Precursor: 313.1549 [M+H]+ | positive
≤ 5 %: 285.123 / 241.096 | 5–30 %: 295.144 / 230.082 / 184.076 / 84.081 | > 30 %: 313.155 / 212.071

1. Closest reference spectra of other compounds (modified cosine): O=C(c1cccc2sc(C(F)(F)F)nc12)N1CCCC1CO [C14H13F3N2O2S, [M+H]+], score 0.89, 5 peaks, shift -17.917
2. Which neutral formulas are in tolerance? C18H20N2O3 (+0.7 ppm), C15H21FN2O4 (-2.9 ppm), C13H26F2N2S2 (-9.4 ppm); 38 CHNOPSFCl formulas within 10 ppm
3. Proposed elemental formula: C18H20N2O3
4. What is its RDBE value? 10
5. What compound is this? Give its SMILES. C1CN(C(=O)c2nc(-c3ccccc3)oc2C2CC2)CCC1O
6. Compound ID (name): 1-(5-cyclopropyl-2-phenyl-1,3-oxazole-4-carbonyl)piperidin-4-ol
7. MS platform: Bruker timsTOF Pro 2
8. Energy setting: 20 eV
9. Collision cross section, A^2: 177.1
